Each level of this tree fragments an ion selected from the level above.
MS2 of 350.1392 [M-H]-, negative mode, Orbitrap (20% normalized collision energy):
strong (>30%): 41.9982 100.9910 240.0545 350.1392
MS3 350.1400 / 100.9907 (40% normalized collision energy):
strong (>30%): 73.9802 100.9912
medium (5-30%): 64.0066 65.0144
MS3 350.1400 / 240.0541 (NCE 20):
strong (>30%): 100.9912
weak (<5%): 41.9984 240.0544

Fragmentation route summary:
C16H21ClN5O2-, minus C13H19N3O2 gives C3H2ClN2-
C16H21ClN5O2-, minus C6H10N2 gives C10H11ClN3O2-
formula: C16H22ClN5O2
smiles: Cc1cc(CC(=O)NC2CC(Cn3cc(Cl)cn3)CC2O)n(C)n1
